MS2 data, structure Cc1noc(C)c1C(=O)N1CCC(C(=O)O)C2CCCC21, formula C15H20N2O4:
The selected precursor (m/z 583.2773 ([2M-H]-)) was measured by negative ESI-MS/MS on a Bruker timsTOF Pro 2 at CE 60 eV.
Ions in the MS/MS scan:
m/z	intensité
291.135	100
247.145	70
96.046	17
205.134	8
229.135	3
150.056	3
190.126	2
